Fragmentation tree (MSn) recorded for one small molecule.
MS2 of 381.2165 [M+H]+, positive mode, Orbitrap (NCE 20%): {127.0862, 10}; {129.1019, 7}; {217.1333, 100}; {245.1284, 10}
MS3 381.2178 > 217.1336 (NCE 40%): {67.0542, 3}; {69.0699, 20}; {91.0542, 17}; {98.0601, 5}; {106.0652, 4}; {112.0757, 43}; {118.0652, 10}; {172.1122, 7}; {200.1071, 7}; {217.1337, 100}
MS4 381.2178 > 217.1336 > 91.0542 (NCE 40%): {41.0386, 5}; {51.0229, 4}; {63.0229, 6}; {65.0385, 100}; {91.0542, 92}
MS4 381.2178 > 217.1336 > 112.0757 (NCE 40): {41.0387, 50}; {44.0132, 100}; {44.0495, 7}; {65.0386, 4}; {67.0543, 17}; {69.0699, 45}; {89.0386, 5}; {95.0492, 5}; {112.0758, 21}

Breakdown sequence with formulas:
C23H29N2O3+ -(C10H12O2)-> C13H17N2O+ -(C6H10N2O)-> C7H7+
C23H29N2O3+ -(C10H12O2)-> C13H17N2O+ -(C7H7N)-> C6H10NO+
1. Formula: C23H28N2O3
2. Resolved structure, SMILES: CC(C)c1cccc(OC(C(=O)N2CCC(C(N)=O)CC2)c2ccccc2)c1
